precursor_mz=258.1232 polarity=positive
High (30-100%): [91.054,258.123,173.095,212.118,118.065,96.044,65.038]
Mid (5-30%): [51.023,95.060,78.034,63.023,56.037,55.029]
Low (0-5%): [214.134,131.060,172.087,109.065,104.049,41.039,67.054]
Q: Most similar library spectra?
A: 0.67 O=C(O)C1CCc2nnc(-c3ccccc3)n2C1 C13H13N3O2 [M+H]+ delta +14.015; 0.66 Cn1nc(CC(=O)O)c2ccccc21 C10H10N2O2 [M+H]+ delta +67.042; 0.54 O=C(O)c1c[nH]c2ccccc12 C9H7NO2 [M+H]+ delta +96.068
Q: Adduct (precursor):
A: [M+H]+
Q: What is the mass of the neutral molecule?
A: 257.1164
Q: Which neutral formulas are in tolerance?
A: C14H15N3O2 (-2.0 ppm), C6H17ClFN7O (-3.1 ppm), C7H15N9S (-4.6 ppm); 7 CHNOPSFCl formulas within 5 ppm
Q: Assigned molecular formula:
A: C14H15N3O2
Q: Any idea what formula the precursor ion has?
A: C14H16N3O2+
Q: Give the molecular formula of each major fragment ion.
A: 212.118 C13H14N3+; 173.095 C10H11N3+; 91.054 C7H7+; 65.038 C5H5+; 51.023 C4H3+
Q: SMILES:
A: Cc1cccc(-c2nnc3n2CC(C(=O)O)CC3)c1
Q: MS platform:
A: Orbitrap ID-X, MSn scans merged into one pseudo-MS2
Q: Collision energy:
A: merged NCE 20/40/60
